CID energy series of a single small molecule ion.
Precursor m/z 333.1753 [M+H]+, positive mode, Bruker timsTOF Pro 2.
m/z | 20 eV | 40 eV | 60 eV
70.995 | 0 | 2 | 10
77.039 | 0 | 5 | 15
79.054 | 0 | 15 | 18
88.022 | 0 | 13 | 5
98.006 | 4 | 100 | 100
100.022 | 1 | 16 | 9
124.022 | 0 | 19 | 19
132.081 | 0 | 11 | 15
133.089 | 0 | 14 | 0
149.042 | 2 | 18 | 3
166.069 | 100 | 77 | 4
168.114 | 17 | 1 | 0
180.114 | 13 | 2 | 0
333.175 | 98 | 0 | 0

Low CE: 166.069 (C9H12NS+) most intense. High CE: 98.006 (C4H4NS+) most intense.
- Formula: C17H24N4OS
- 2D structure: Cn1ccnc1C1OCCC1NCc1cnc(C2CCCC2)s1
